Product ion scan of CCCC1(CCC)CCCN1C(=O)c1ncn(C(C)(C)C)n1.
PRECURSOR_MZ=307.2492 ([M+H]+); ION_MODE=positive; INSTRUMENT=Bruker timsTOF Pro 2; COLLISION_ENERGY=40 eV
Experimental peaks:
mz,intensity,formula
96.0196,100,C3H2N3O+
113.0461,63,
125.0461,50,C4H5N4O+
83.0860,23,C6H11+
97.1017,13,C7H13+
70.0404,5,C2H4N3+
69.0705,4,C5H9+
251.1869,4,C13H23N4O+
95.0356,3,C3H3N4+
